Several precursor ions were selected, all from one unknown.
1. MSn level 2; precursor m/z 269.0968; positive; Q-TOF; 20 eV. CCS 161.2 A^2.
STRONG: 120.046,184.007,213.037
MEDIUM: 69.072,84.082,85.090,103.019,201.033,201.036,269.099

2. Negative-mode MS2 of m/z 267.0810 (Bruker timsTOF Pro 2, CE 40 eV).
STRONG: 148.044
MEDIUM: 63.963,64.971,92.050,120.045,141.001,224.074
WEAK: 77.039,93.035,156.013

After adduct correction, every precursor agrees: 268.0895 from 269.0968 as [M+H]+; 268.0883 from 267.0810 as [M-H]-.
formula	C12H16N2O3S
fragments	from the [M-H]- precursor, 148.044 C5H10NO2S-, 141.001 C6H5O2S-, 92.050 C6H6N-, 64.971 HO2S-, 63.963 O2S-
smiles	CC1CC1CNS(=O)(=O)c1cccc(C(N)=O)c1
